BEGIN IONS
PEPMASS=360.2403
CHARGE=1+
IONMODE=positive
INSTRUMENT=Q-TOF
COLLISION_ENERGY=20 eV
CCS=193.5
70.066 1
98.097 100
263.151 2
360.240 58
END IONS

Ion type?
[M+H]+
Q: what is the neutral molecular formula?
C19H29N5O2
What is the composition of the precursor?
C19H30N5O2+
What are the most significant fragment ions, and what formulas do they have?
98.097 C6H12N+
Compute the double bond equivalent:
8
Q: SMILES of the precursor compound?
Cc1oc(-c2cnn(C)c2)nc1C(=O)N(CC(C)C)C1CCN(C)CC1
Assigned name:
5-methyl-2-(1-methyl-1H-pyrazol-4-yl)-N-(1-methylpiperidin-4-yl)-N-(2-methylpropyl)-1,3-oxazole-4-carboxamide
